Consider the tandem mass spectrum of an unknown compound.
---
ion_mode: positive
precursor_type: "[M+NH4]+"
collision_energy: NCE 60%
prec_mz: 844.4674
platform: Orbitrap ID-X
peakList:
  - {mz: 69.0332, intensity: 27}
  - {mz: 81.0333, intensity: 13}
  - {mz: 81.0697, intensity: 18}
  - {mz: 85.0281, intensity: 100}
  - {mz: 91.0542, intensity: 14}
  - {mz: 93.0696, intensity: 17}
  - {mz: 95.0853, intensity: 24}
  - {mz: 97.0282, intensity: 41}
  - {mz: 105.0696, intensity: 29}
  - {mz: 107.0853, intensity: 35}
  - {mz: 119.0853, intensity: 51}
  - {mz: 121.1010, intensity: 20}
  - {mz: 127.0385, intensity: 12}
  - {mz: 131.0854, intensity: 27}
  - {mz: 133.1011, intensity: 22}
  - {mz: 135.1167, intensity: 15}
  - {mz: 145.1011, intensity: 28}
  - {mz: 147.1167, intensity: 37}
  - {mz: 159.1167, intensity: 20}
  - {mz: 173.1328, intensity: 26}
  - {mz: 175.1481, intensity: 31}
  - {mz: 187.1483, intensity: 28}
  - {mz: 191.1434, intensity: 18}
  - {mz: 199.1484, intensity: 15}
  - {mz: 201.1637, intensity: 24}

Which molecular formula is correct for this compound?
C42H66O16
Suggested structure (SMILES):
CC1CCC2(C(=O)OC3OC(COC4OC(CO)C(O)C(O)C4O)C(O)C(O)C3O)CCC3(C)C(=CCC4C5(C)CCC(O)C(C)(C(=O)O)C5CCC43C)C2C1(C)O
